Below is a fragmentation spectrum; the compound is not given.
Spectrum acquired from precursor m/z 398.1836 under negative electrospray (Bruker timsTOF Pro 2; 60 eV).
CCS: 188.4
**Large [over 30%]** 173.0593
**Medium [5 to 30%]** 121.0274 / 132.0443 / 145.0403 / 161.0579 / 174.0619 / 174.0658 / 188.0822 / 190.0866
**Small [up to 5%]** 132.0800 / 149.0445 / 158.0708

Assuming [M-H]-, subtracting the adduct gives 398.1836 + 1.0073 = 399.1909 Da for the neutral.
Accurate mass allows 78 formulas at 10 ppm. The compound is C20H25N5O4 (+0.6 ppm, 11 rings plus double bonds).
Breaking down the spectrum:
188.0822 C10H10N3O-, loss of C10H14N2O3
158.0708 C9H8N3-, loss of C11H16N2O4
145.0403 C8H5N2O-, loss of C12H19N3O3
132.0443 C8H6NO-, loss of C12H18N4O3
Verdict: COc1ccc(CNC(=O)NCc2c(C)nc3c(c2C)c(=O)[nH]n3C)cc1OC (formula C20H25N5O4).
